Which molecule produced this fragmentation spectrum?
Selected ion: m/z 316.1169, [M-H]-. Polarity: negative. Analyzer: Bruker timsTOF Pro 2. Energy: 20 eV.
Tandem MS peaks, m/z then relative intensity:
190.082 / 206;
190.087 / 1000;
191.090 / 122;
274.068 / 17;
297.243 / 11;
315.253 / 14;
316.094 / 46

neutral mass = 317.1239
fragments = 190.087 C11H12NO2-
formula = C15H18F3NO3
rdbe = 6
groups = amide, alcohol, benzene ring, trifluoromethyl
smiles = Cc1cc2c(cc1C)OC(C(=O)NCCC(O)C(F)(F)F)C2
name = 5,6-dimethyl-N-(4,4,4-trifluoro-3-hydroxybutyl)-2,3-dihydro-1-benzofuran-2-carboxamide
